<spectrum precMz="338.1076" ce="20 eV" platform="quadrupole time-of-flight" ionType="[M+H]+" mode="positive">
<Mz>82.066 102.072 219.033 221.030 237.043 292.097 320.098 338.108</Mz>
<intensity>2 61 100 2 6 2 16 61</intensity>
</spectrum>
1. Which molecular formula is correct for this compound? C16H17ClFN3O2
2. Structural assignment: Cc1cn(-c2ccccc2Cl)nc1C(=O)N1CC(F)CC1CO
3. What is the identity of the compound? [(2S,4S)-1-[1-(2-chlorophenyl)-4-methyl-1H-pyrazole-3-carbonyl]-4-fluoropyrrolidin-2-yl]methanol
